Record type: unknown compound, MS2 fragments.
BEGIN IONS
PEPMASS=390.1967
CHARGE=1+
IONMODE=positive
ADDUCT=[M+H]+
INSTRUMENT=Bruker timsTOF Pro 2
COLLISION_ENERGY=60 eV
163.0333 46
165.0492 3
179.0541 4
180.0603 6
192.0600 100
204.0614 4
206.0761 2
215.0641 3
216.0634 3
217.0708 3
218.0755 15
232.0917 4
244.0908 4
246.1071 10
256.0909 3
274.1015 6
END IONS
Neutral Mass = 389.1885
Formula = C19H27N5O2S
Groups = amide, aniline nitrogen, piperidine, thiophene, pyrimidine
Smiles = CCCNC(=O)CNC(=O)C1CCN(c2ncnc3sc(C)c(C)c23)CC1
Name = 2-[(1-{5,6-dimethylthieno[2,3-d]pyrimidin-4-yl}piperidin-4-yl)formamido]-N-propylacetamide
